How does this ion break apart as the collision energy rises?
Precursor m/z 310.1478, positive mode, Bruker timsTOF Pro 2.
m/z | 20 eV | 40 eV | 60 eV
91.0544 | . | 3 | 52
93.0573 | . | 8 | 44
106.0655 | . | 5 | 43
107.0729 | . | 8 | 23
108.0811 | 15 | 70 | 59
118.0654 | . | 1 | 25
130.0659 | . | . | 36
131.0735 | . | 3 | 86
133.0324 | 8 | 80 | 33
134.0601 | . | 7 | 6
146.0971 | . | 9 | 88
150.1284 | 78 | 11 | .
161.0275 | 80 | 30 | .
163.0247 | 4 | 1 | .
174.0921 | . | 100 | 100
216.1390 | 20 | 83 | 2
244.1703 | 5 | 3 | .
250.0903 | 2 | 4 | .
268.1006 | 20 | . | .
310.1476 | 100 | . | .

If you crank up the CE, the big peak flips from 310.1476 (C16H24NO3S+) to 174.0921 (C11H12NO+).
1. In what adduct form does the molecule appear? [M+H]+
2. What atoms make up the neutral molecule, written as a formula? C16H23NO3S
3. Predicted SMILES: Cc1ccc(N(C(=O)CC2CCS(=O)(=O)C2)C(C)C)cc1
